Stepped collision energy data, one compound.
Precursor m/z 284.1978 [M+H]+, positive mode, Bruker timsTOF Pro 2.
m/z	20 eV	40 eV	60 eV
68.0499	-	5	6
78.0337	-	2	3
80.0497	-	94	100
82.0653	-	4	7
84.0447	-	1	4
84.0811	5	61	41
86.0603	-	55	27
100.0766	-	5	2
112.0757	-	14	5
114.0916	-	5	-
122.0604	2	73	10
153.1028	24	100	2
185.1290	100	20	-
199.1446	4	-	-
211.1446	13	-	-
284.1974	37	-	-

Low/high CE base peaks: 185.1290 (C9H17N2O2+) / 80.0497 (C5H6N+).
Top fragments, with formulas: 211.1446 C11H19N2O2+; 185.1290 C9H17N2O2+; 153.1028 C8H13N2O+; 122.0604 C7H8NO+; 112.0757 C6H10NO+; 86.0603 C4H8NO+; 84.0811 C5H10N+; 80.0497 C5H6N+
Assigned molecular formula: C14H25N3O3
Suggested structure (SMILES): CNC(=O)CCN1CC(OC)CC1C(=O)N1CCCC1
Proper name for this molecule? 3-[(2S,4S)-4-methoxy-2-(pyrrolidine-1-carbonyl)pyrrolidin-1-yl]-N-methylpropanamide
